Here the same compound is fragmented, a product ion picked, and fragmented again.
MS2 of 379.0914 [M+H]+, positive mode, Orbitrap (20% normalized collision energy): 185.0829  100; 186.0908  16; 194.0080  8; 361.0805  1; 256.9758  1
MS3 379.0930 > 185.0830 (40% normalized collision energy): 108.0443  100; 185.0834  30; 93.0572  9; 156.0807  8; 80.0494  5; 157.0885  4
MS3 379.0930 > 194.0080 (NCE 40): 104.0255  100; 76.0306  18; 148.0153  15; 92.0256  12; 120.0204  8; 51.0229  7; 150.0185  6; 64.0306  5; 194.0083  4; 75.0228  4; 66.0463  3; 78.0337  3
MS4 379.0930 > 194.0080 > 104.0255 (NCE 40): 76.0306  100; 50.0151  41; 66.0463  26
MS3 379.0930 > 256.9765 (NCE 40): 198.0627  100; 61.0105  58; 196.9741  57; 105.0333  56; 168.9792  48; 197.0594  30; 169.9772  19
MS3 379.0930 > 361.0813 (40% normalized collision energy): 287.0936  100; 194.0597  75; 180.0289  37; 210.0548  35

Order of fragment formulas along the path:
C20H15N2O6+ -(C8H4NO5)-> C12H11NO+
C20H15N2O6+ -(C12H11NO)-> C8H4NO5+ -(CNO4)-> C7H4O+
C20H15N2O6+ -(H2O)-> C20H13N2O5+
FORMULA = C20H14N2O6
CLASS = Benzenoids > Benzene and substituted derivatives > Anilides
SMILES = O=C(Nc1ccc(Oc2ccccc2)cc1)c1cccc([N+](=O)[O-])c1C(=O)O
